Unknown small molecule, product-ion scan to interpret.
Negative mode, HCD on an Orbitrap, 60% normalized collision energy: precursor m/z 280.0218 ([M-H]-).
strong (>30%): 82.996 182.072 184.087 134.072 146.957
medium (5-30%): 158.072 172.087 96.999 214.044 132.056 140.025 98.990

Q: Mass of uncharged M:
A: 281.0293
Q: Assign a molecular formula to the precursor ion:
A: C11H10N3O2S2-
Q: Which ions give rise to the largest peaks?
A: 146.957 C4H3O2S2-, 134.072 C7H8N3-, 82.996 C4H3S-
Q: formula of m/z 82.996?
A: C4H3S-
Q: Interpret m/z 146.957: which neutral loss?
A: C7H7N3
Q: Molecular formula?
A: C11H11N3O2S2
Q: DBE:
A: 8
Q: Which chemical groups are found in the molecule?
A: aniline nitrogen, sulfonamide, thiophene, pyrimidine
Q: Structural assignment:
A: O=S(=O)(Nc1cnc(C2CC2)nc1)c1ccsc1
